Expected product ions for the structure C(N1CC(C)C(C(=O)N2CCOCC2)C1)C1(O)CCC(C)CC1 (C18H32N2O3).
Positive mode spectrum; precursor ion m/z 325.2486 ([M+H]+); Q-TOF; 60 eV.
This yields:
Dominant (> 30 %): 192.1761 / 150.1283 / 112.0760 / 109.1023 / 107.0861 / 100.0762 / 98.0971 / 96.0815 / 91.0550 / 88.0763 / 84.0817 / 83.0503 / 82.0666 / 81.0709 / 79.0550 / 67.0553. Intermediate (5–30 %): 138.1281 / 134.0962 / 114.0562 / 70.0297.
CCS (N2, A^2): 182.6
